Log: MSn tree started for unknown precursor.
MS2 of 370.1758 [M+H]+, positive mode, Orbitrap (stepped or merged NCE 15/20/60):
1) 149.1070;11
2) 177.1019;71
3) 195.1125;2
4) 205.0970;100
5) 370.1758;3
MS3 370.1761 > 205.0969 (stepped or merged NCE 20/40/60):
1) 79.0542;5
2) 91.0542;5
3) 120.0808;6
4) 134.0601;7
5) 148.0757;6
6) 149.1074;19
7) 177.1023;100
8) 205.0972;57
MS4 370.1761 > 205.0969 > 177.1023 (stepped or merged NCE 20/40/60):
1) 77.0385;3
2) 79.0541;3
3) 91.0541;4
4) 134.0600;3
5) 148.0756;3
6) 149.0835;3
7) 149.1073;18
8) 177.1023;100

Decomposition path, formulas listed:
C20H24N3O4+ -(C9H11NO2)-> C11H13N2O2+ -(CO)-> C10H13N2O+
formula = C20H23N3O4
smiles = c1c2c(nn(CC(=O)NC(Cc3ccccc3)C(=O)O)c1=O)CCCCC2
